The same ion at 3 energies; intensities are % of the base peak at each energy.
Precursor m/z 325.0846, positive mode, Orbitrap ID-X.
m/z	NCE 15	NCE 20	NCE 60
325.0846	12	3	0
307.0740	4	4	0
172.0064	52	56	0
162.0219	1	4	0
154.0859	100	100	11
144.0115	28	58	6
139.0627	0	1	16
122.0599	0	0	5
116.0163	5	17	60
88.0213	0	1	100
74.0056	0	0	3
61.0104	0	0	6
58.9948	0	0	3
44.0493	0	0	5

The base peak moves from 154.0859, C8H12NO2+, at the lowest energy to 88.0213, C3H6NS+, at the highest.
Adduct	[M+H]+
Formula	C14H16N2O5S
Smiles	COc1ccc(NC(=O)CN2C(=O)CSCC2=O)c(OC)c1
